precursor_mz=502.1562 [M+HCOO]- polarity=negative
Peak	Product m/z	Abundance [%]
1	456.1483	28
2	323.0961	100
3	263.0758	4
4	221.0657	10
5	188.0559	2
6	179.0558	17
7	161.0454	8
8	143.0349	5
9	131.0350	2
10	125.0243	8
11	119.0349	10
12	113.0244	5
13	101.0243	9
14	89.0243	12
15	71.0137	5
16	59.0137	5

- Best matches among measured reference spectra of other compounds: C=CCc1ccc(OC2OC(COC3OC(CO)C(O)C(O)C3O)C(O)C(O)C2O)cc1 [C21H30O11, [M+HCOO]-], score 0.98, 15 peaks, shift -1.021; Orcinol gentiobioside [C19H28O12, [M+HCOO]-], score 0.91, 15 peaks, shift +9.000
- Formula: C20H27NO11
- What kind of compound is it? Carbohydrates and carbohydrate conjugates
- Biosynthetic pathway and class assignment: Amino acids and Peptides > Amino acid glycosides > Cyanogenic glycosides
- Putative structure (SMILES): N#CC(OC1OC(COC2OC(CO)C(O)C(O)C2O)C(O)C(O)C1O)c1ccccc1
- Producer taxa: Prunus armeniaca, Prunus persica, Prunus domestica and others
- Instrument: Orbitrap ID-X
- Collision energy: NCE 20
